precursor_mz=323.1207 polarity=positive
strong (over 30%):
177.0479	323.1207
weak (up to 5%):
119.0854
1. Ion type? [M+H]+
2. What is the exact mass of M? 322.1140
3. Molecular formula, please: C19H18N2OS
4. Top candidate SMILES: CCC(C(=O)Nc1nc(-c2ccccc2)cs1)c1ccccc1
5. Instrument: Orbitrap ID-X
6. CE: NCE 15
